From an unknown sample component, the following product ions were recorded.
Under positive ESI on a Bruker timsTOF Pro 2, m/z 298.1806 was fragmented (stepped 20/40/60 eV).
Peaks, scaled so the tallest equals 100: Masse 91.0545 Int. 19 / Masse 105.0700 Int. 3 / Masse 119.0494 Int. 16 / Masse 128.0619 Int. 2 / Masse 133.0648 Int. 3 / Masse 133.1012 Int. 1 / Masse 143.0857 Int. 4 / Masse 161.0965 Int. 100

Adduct [M+H]+ -> M = 298.1806 - 1.0073 = 297.1733 Da
A 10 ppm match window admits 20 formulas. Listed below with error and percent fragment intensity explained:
C19H23NO2 +1.5 ppm, 100%
C16H24FNO3 -2.3 ppm, 96%
C14H24ClN5 +4.4 ppm, 96%
C12H20FN7O +6.7 ppm, 100%
C16H27NO2S -9.8 ppm, 96%
Tied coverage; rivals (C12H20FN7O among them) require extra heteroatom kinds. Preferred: C19H23NO2, +1.5 ppm, RDBE 9.
So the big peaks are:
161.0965 C11H13O+, loss of C8H11NO
143.0857 C11H11+, loss of C8H13NO2
133.0648 C9H9O+, loss of C10H15NO
119.0494 C8H7O+, loss of C11H17NO
91.0545 C7H7+, loss of C12H17NO2; benzyl/tropylium
Matched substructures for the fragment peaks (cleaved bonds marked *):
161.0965 *Cc1ccc2c(c1)CC(C)(C)O2
119.0494 *Cc1ccccc1CO
Our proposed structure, CC1(C)Cc2cc(CNCc3ccccc3CO)ccc2O1, matches the formula C19H23NO2.
